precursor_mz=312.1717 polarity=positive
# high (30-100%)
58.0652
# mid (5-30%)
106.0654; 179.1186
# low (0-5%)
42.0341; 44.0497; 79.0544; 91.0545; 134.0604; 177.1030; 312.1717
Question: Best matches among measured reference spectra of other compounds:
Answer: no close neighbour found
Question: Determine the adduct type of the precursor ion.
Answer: [M]+
Question: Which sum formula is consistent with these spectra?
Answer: C18H22N3O2+
Question: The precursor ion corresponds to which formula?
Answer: C18H22N3O2+
Question: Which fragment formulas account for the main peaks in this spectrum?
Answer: 179.1186 C10H15N2O+, 134.0604 C8H8NO+, 106.0654 C7H8N+, 58.0652 C3H8N+
Question: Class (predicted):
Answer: Carboxylic acids and derivatives / Amino acids, peptides, and analogues
Question: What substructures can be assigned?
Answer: amide; quaternary ammonium; benzene ring
Question: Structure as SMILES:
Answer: C[N+](C)(CC(=O)Nc1ccccc1)CC(=O)Nc1ccccc1
Question: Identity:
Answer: Carcainium
Question: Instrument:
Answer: Orbitrap ID-X
Question: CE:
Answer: NCE 45%
